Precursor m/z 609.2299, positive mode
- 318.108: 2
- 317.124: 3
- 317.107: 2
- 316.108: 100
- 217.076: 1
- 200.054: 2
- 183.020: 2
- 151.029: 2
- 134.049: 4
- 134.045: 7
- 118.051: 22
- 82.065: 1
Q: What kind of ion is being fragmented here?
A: [2M+Na]+
Q: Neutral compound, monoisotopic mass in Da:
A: 293.1198
Q: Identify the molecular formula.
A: C14H19N3O2S
Q: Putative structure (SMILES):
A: Cc1nc(S(=O)(=O)Nc2cccc(C(C)C)c2)cn1C
Q: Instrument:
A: Bruker timsTOF Pro 2
Q: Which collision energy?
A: 60 eV
Q: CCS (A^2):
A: 239.1
